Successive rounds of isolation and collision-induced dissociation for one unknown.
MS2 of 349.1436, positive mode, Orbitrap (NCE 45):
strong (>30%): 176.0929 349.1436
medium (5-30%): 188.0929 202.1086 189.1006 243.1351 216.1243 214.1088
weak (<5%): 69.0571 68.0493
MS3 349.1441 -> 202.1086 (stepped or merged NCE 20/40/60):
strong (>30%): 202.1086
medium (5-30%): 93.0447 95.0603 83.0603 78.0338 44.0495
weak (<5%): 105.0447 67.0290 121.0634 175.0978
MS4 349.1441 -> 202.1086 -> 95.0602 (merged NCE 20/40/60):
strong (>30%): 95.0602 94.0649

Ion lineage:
C15H21N6O2S+ -(C5H9NO2S)-> C10H12N5+
{"adduct": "[M+H]+", "formula": "C15H20N6O2S", "name": "4-[4-(cyclopropanesulfonyl)piperazin-1-yl]-6-(4-methyl-1H-pyrazol-1-yl)pyrimidine", "smiles": "Cc1cnn(-c2cc(N3CCN(S(=O)(=O)C4CC4)CC3)ncn2)c1"}
